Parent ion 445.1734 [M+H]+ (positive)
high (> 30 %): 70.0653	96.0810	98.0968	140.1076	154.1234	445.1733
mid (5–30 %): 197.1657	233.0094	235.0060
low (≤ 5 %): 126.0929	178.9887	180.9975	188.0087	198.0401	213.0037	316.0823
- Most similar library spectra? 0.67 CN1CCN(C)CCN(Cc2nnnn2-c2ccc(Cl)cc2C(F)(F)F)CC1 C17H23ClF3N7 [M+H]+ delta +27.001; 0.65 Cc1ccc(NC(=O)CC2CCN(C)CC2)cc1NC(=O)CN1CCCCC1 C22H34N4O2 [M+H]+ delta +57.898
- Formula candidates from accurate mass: C19H24ClF3N6O (+2.0 ppm), C32H25Cl (+3.7 ppm), C21H25ClF4N4 (-9.6 ppm); 223 CHNOPSFCl formulas within 10 ppm
- Composition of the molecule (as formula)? C19H24ClF3N6O
- Annotate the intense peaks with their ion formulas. 154.1234 C9H16NO+; 98.0968 C6H12N+; 70.0653 C4H8N+
- Which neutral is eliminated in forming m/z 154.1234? C10H9ClF3N5
- Compound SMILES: CC1COCCN1C1CCN(Cc2nnnn2-c2ccc(Cl)cc2C(F)(F)F)CC1
- Which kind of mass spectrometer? Bruker timsTOF Pro 2
- Which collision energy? 20/40/60 eV combined
- CCS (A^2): 195.8
